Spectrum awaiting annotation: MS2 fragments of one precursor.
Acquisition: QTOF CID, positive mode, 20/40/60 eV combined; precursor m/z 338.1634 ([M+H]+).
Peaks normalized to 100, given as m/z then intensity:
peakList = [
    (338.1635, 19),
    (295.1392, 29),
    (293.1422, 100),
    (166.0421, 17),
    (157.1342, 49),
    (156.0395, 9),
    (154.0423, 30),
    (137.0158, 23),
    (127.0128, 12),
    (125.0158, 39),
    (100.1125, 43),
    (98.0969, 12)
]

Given [M+H]+, one obtains M = 338.1634 - 1.0073 = 337.1561 Da.
Of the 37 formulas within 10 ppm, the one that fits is C17H24ClN3O2 (+1.2 ppm, RDBE 7).
Working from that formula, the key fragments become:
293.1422 C16H22ClN2O+, loss of formamide (or NH3 + CO) (CH3NO)
166.0421 C9H9ClN+, loss of C8H16N2O2
157.1342 C8H17N2O+, loss of C9H8ClNO
154.0423 C8H9ClN+, loss of C9H16N2O2
137.0158 C8H6Cl+, loss of C9H19N3O2
125.0158 C7H6Cl+, loss of C10H19N3O2; chlorobenzyl
100.1125 C6H14N+, loss of C11H11ClN2O2
Annotation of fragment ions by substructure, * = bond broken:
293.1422 *C(C)(NCC(=O)N1CCCC(C)C1)c1cccc(Cl)c1
166.0421 *CNC(*)(C)c1cccc(Cl)c1
157.1342 *NCC(=O)N1CCCC(C)C1
154.0423 *NC(*)(C)c1cccc(Cl)c1
Compound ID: 2-(3-chlorophenyl)-2-{[2-(3-methylpiperidin-1-yl)-2-oxoethyl]amino}propanamide; molecular formula C17H24ClN3O2; SMILES CC1CCCN(C(=O)CNC(C)(C(N)=O)c2cccc(Cl)c2)C1
